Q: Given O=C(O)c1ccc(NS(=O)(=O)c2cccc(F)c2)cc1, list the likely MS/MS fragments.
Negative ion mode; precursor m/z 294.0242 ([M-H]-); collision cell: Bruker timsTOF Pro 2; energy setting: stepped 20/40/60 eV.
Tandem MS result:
91.0435 0.07, 92.0513 0.36, 111.0253 0.03, 135.0329 0.04, 136.0406 0.08, 184.0574 0.06, 186.0731 0.22, 250.0353 0.19, 294.0246 1.00
CCS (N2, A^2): 160.8
